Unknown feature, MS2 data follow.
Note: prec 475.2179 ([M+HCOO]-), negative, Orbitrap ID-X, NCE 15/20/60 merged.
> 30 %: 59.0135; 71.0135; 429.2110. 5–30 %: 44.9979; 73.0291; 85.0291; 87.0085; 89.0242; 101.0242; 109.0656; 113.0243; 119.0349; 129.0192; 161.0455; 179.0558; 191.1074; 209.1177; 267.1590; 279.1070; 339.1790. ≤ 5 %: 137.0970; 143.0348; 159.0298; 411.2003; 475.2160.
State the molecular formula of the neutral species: C21H34O9. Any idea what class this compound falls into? Terpene glycosides. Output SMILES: CC1=C2CC(O)(C(C)(C)O)C(OC3OC(CO)C(O)C(O)C3O)CC(C)C2CC1=O.
